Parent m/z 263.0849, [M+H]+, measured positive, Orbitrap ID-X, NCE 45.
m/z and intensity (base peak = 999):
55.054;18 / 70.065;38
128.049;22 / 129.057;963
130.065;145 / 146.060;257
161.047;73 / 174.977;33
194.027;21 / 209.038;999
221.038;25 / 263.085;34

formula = C13H14N2O2S
smiles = c1cc2ncccc2cc1S(=O)(=O)NCC1CC1
